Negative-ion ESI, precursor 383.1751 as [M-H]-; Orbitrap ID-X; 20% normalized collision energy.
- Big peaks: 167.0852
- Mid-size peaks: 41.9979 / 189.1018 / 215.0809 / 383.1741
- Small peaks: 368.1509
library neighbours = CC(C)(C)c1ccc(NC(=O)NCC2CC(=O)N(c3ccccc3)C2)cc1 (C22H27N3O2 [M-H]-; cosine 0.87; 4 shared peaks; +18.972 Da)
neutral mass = 384.1838
formula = C25H24N2O2
smiles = COc1ccc2[nH]cc(CCNC(=O)C(c3ccccc3)c3ccccc3)c2c1
